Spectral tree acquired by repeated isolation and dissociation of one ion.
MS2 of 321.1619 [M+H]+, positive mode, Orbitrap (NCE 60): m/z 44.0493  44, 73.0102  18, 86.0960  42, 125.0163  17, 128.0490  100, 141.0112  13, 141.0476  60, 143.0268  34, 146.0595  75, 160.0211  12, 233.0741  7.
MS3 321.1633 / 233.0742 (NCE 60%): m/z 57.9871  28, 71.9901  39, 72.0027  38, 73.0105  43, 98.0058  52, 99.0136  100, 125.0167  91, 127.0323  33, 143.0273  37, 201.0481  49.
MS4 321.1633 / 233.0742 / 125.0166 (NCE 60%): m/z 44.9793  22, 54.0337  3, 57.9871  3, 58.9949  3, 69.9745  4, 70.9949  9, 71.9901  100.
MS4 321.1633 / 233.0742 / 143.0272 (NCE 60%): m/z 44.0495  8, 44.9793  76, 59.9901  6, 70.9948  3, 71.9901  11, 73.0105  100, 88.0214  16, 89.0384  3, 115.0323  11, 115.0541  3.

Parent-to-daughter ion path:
C17H25N2O2S+, minus C5H12O gives C12H13N2OS+
Best-fit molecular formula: C17H24N2O2S
Propose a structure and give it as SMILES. CCCCN(CCCC)S(=O)(=O)c1cccc2cccnc12
